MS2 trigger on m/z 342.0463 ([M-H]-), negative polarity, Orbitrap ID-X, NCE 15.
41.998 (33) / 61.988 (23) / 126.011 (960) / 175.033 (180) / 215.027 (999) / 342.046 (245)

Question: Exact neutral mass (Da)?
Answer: 343.0546
Question: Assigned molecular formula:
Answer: C17H14ClN3OS
Question: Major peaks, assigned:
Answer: 41.998 CNO-
Question: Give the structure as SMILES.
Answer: O=C(NCc1ccnc(-c2cccs2)c1)Nc1ccccc1Cl
